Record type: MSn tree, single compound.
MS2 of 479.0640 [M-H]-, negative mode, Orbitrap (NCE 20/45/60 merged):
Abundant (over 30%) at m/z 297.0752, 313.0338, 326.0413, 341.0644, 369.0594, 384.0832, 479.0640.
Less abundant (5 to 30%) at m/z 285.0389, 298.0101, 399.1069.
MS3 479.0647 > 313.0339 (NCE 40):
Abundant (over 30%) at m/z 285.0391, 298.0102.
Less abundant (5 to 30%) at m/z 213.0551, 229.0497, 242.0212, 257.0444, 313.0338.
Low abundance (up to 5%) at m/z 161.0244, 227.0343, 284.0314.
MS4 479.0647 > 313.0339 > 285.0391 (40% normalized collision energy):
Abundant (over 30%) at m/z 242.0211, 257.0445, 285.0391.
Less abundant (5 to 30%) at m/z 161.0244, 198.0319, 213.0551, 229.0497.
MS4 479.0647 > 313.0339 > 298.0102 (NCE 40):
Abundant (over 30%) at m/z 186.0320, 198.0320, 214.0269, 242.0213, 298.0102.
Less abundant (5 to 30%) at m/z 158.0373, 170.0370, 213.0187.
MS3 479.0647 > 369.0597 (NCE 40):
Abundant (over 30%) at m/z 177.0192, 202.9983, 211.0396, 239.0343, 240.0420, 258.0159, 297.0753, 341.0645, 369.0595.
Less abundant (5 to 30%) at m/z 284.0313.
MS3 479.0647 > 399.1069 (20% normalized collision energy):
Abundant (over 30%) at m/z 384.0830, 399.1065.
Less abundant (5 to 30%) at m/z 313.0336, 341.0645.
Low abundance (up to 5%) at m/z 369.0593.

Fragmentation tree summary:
C21H19O11S- -(C2H6O3S)-> C19H13O8-
C21H19O11S- -(O3S)-> C21H19O8-
Q: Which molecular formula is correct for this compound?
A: C21H20O11S
Q: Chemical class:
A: Organoheterocyclic compounds > Benzopyrans > 1-benzopyrans
Q: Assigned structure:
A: S(=O)(=O)(O)Oc1ccc2oc3c(OC)c4c(c(O)c3c(=O)c2c1OC)C1CCCC(C)(O4)O1
